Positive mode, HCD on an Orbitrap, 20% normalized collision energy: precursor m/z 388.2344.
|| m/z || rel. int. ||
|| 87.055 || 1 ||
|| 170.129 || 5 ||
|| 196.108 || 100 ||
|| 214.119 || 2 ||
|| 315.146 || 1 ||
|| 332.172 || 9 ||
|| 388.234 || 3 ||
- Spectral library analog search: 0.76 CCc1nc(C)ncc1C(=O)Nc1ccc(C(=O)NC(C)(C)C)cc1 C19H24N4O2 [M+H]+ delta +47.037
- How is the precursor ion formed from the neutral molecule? [M+H]+
- What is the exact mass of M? 387.2270
- Give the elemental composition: C20H29N5O3
- Main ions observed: 332.172 C16H22N5O3+, 196.108 C9H14N3O2+, 170.129 C8H16N3O+
- Top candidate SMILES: CC(C)(C)NC(=O)c1cccc(NC(=O)N2CCC(N3CCNC3=O)CC2)c1
